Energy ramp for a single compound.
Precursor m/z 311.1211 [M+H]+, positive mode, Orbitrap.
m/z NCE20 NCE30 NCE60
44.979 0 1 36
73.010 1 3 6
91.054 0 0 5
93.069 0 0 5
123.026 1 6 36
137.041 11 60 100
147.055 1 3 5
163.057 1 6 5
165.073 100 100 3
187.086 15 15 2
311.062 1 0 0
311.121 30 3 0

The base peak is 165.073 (C10H13S+) when the collision energy is low and 137.041 (C8H9S+) when it is high.
What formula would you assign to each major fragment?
187.086 C11H11N2O+, 165.073 C10H13S+, 137.041 C8H9S+, 123.026 C7H7S+, 44.979 CHS+
What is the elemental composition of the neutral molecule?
C18H18N2OS
What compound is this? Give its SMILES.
Cc1ccc(SCCCn2cnc3ccccc3c2=O)cc1
